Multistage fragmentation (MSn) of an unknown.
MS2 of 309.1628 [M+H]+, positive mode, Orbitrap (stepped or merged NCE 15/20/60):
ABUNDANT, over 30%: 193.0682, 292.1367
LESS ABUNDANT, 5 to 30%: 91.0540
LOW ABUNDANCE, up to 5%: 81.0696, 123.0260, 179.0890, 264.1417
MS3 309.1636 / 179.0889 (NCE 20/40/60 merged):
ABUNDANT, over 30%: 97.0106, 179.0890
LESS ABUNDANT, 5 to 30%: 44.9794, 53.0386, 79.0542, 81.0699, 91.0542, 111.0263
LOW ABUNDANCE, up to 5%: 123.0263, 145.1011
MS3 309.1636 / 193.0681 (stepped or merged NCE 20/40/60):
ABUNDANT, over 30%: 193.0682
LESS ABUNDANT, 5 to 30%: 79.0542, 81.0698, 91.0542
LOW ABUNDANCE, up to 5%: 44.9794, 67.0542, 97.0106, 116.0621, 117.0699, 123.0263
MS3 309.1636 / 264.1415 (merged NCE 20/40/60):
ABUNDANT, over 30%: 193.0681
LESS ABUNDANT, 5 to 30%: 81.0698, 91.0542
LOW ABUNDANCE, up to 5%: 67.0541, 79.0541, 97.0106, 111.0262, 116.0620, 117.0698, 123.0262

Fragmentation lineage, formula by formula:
C16H25N2O2S+, minus C5H12N2O gives C11H13OS+
C16H25N2O2S+, minus CH3NO gives C15H22NOS+
formula: C16H24N2O2S
smiles: CC(C)N(CC(N)=O)C(=O)c1csc(C2CCCCC2)c1
